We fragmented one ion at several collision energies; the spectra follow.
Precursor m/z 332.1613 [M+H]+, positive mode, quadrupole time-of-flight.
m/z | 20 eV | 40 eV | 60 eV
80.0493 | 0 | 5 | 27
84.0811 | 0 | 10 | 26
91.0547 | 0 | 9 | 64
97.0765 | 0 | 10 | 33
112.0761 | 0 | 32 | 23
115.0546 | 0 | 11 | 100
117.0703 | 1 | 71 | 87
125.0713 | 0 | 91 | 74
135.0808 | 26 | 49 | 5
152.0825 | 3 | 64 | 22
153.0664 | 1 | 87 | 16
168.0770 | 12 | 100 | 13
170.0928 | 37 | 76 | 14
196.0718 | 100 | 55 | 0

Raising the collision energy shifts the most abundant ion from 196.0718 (C8H10N3O3+) to 115.0546 (C9H7+).
Fragments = 196.0718 C8H10N3O3+; 170.0928 C7H12N3O2+; 168.0770 C7H10N3O2+; 153.0664 C7H9N2O2+; 152.0825 C7H10N3O+; 135.0808 C9H11O+; 125.0713 C6H9N2O+; 117.0703 C9H9+
Formula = C17H21N3O4
Smiles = c1(=O)[nH]nc(C2CCN(C(=O)C(C)(O)Cc3ccccc3)CC2)o1
